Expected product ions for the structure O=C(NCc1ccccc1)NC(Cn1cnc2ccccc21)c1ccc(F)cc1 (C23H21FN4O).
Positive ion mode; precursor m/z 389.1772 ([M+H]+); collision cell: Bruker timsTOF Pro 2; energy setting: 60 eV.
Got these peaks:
# strong, above 30% of base peak
91.0548 / 118.0657 / 138.0722 [C8H9FN+]
# medium, 5-30%
101.0390 [C8H5+] / 117.0576 / 121.0454 [C8H6F+]
# weak, below 5%
65.0395 / 109.0455 [C7H6F+] / 119.0612 / 146.0406 [C9H5FN+]
